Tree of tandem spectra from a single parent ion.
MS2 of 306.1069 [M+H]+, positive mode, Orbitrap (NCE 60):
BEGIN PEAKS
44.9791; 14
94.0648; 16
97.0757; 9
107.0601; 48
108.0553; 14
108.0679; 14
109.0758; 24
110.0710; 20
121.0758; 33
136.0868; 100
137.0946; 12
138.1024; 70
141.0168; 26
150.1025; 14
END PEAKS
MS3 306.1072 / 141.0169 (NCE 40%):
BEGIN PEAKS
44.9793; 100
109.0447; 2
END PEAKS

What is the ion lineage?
C15H17FN3OS+, minus C8H11N3O gives C7H6FS+
Empirical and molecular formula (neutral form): C15H16FN3OS. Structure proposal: c12nn(C)c(NC(=O)CSc3ccc(F)cc3)c1CCC2.
